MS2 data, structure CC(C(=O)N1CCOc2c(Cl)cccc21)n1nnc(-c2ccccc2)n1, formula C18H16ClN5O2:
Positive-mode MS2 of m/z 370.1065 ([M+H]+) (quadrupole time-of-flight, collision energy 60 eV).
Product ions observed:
#peak_mz Abund assignment
161.084 999
133.053 410
160.076 356 C10H10NO+
146.061 334 C9H8NO+
105.058 189 C7H7N+
189.079 134
104.050 99 C7H6N+
131.073 89
132.081 83
130.066 69
91.054 56 C7H7+
118.066 54 C8H8N+
154.006 49 C7H5ClNO+
196.053 42 C10H11ClNO+
168.021 34 C8H7ClNO+
117.058 33 C8H7N+
CCS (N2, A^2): 184.9
